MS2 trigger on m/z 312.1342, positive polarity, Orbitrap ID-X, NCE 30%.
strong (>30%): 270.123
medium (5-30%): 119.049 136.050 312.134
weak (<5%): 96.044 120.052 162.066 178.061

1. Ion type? [M+H]+
2. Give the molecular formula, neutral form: C17H17N3O3
3. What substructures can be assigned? amide, ketone, methoxy, benzene ring, pyrimidine
4. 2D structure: COc1ccc(C2CC(=O)c3cnc(NC(C)=O)nc3C2)cc1
